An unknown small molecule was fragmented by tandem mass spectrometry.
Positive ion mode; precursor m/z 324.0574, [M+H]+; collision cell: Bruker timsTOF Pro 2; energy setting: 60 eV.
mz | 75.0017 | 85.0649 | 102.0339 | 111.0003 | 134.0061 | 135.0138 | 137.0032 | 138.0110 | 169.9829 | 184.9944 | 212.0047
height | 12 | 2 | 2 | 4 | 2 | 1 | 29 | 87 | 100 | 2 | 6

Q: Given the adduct [M+H]+, what is the neutral mass? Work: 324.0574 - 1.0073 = 323.0501 Da.
formula_candidates=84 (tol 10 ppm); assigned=C14H14ClN3O2S; error=+1.9 ppm; rdbe=9
Identify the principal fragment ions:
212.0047 C8H7ClN3S+, loss of C6H8O2
111.0003 C6H4Cl+, loss of C8H11N3O2S
The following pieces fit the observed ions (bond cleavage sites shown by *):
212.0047 *Nc1nc(-c2cccc(Cl)c2)ns1
111.0003 *c1cccc(Cl)c1
Structure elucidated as O=C(Nc1nc(-c2cccc(Cl)c2)ns1)C1CCOCC1; its formula is C14H14ClN3O2S.
